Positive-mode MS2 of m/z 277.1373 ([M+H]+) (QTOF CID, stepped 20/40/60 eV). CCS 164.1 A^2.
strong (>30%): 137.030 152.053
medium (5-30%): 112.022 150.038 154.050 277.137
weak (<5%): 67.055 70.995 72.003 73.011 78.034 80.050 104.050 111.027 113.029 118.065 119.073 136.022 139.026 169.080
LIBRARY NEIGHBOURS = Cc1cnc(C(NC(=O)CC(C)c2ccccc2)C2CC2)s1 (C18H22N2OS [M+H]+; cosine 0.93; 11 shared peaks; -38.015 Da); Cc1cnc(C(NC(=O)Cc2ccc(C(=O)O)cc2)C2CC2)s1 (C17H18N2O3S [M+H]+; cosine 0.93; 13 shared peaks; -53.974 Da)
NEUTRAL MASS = 276.1296
FORMULA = C15H20N2OS
FRAGMENTS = 152.053 C8H10NS+, 150.038 C8H8NS+, 137.030 C7H7NS+
SMILES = Cc1csc(C(NC(=O)CC2C=CCC2)C2CC2)n1
NAME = 2-(cyclopent-2-en-1-yl)-N-[cyclopropyl(4-methyl-1,3-thiazol-2-yl)methyl]acetamide
